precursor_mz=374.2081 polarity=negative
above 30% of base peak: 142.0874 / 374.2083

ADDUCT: [M-H]-
FORMULA: C20H29N3O4
SMILES: O=C(O)CC1CCCN(C(=O)NCc2ccc(OC3CCCCC3)nc2)C1
INSTRUMENT: Bruker timsTOF Pro 2
COLLISION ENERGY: stepped 20/40/60 eV
CCS: 211.3
